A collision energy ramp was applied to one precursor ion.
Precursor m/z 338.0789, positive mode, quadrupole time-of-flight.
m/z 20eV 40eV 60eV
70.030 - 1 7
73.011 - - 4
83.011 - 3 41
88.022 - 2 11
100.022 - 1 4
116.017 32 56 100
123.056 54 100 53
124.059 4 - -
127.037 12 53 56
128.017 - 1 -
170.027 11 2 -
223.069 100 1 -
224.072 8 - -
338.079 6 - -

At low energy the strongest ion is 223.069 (C8H10F3N2O2+), but at high energy 116.017 (C4H6NOS+) outgrows it.
Precursor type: [M+H]+. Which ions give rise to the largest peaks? 223.069 C8H10F3N2O2+; 127.037 C4H6F3O+; 123.056 C6H7N2O+; 116.017 C4H6NOS+; 88.022 C3H6NS+; 83.011 C2H2F3+. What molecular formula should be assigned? C12H14F3N3O3S. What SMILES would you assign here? Cc1csc(=O)n1CCc1nc(C(C)OCC(F)(F)F)no1.
